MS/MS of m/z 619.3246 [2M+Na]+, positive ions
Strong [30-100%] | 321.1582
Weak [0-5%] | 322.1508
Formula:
C18H22N2O2
Formula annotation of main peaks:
321.1582 C18H22N2NaO2+
Instrument:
Bruker timsTOF Pro 2
Energy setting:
20 eV
Collision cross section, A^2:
245.0
